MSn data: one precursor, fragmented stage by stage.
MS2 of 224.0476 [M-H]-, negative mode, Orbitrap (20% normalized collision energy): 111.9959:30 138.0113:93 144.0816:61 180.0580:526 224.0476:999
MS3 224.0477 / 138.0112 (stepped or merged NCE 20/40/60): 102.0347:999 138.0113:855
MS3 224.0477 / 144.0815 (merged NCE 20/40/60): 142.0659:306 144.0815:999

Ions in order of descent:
C11H11ClNO2-, minus C4H6O2 gives C7H5ClN-
C11H11ClNO2-, minus CHClO2 gives C10H10N-
Formula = C11H12ClNO2
Smiles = CC1(C)C(C(=O)O)C1c1ccncc1Cl
